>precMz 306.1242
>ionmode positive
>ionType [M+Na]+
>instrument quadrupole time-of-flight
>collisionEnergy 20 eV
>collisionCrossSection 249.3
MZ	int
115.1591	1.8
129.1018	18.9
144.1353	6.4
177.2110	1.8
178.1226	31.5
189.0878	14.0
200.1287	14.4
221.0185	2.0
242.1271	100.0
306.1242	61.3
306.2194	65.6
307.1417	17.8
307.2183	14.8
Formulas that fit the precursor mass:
C13H21N3O2S (-1.7 ppm), C10H19F2N3O4 (+2.2 ppm), C10H22FN3O3S (-5.7 ppm), C7H19FN7O2P (+9.9 ppm); 22 CHNOPSFCl formulas within 10 ppm
Q: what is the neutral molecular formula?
C13H21N3O2S
SMILES:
CCn1ccc(C(=O)NC2CCCC(S(C)=O)C2)n1
